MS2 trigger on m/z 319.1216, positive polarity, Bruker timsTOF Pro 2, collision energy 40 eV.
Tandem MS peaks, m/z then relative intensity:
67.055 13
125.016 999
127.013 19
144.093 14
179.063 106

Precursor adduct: [M+H]+
Which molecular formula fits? C17H19ClN2O2
What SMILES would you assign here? c1c(Cl)cccc1C1(C(=O)Nc2c(C)noc2C)CCCC1
